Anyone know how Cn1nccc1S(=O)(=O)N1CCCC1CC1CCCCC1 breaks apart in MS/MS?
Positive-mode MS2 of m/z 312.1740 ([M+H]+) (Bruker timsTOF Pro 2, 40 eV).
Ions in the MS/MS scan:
312.175 419
230.097 28
176.030 31
174.034 553
164.029 31
162.034 601
147.022 93
147.004 33
145.007 602
134.027 77
109.102 74
97.040 74
95.086 177
83.061 999
82.053 156
81.070 125
81.045 74
79.054 34
70.065 82
67.054 72
